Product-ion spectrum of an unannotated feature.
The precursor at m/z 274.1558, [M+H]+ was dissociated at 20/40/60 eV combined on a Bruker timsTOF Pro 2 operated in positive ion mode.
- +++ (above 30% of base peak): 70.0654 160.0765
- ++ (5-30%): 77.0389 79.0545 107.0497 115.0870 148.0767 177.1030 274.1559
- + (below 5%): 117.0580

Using [M+H]+, the arithmetic 274.1558 - 1.0073 gives 273.1485 Da for M.
Considering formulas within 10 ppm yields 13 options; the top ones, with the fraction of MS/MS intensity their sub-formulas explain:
C12H20FN3O3 -1.3 ppm, 41%
C15H19N3O2 +2.9 ppm, 100%
C10H20ClN7 +6.0 ppm, 88%
C8H16FN9O +8.6 ppm, 100%
C12H23N3O2S -9.4 ppm, 41%
Candidate C15H19N3O2 preferred (+2.9 ppm, RDBE 8); candidates such as C8H16FN9O achieve the same coverage only with more heteroatom kinds.
Breaking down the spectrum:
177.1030 C10H13N2O+, loss of C5H7NO
160.0765 C10H10NO+, loss of C5H10N2O
148.0767 C9H10NO+, loss of C6H10N2O
115.0870 C5H11N2O+, loss of C10H9NO
70.0654 C4H8N+, loss of C11H12N2O2; pyrrolinium (proline/pyrrolidine immonium)
The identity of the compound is Cc1cccc2oc(CCNC(=O)C3CCCN3)nc12, formula C15H19N3O2.
